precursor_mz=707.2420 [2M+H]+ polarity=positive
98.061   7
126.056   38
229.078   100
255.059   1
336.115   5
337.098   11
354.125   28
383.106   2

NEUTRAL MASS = 353.1176
FORMULA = C19H16FN3O3
PRECURSOR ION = C38H33F2N6O6+
FRAGMENTS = 354.125 C19H17FN3O3+; 229.078 C13H10FN2O+; 126.056 C6H8NO2+
GROUPS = amide, lactam, benzene ring, aryl fluoride
SMILES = c1(F)ccc(-c2nc3ccc(NC(=O)C4CCNC(=O)C4)cc3o2)cc1
INSTRUMENT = Bruker timsTOF Pro 2
COLLISION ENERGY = 60 eV
CCS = 257.3
